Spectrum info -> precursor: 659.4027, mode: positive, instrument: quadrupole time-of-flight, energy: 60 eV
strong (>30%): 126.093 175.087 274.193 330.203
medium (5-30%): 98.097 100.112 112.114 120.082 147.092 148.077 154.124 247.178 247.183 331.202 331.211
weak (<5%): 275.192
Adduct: [2M+H]+
Neutral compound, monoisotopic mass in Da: 329.1964
Write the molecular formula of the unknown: C16H23N7O
Note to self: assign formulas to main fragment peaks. 330.203 C16H24N7O+; 126.093 C7H12NO+; 120.082 C8H10N+
Any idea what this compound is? 1-(1-{[1,2,3,4]tetrazolo[1,5-b]pyridazin-6-yl}piperidine-3-carbonyl)azepane
What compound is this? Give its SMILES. O=C(C1CCCN(c2ccc3nnnn3n2)C1)N1CCCCCC1
